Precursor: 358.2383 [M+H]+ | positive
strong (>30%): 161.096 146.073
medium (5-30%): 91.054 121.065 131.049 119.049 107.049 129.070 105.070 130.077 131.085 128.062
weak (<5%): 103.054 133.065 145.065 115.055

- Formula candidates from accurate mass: C17H34F3NOS (-0.8 ppm), C22H31NO3 (+1.8 ppm), C20H30F3NO (+8.6 ppm); 21 CHNOPSFCl formulas within 10 ppm
- What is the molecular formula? C22H31NO3
- Are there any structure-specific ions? 91.054 = benzyl/tropylium
- Which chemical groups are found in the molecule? amide, methoxy, benzene ring, pyrrolidine
- Any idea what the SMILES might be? CCOC1CC2(CCN(C(=O)CC3CCCc4cc(OC)ccc43)C2)C1
- Instrument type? Bruker timsTOF Pro 2
- CE: 60 eV
- Collision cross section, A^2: 192.9
